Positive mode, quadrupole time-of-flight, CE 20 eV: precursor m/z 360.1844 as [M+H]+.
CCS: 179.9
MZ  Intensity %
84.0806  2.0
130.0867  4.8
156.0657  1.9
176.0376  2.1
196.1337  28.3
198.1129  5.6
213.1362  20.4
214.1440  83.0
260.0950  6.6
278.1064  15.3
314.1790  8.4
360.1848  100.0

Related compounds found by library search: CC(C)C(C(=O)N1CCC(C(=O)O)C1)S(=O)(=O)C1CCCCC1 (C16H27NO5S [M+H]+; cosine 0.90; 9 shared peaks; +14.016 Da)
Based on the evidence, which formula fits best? C17H29NO5S
What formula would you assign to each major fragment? 314.1790 C16H28NO3S+; 278.1064 C11H20NO5S+; 260.0950 C11H18NO4S+; 214.1440 C11H20NO3+; 213.1362 C11H19NO3+; 198.1129 C10H16NO3+; 196.1337 C11H18NO2+; 130.0867 C6H12NO2+
Groups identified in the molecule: carboxylic acid; amide; sulfone; pyrrolidine
Structure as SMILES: CC(C)C(C(=O)N1CCC(C)(C(=O)O)C1)S(=O)(=O)C1CCCCC1
What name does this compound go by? 1-[2-(cyclohexanesulfonyl)-3-methylbutanoyl]-3-methylpyrrolidine-3-carboxylic acid
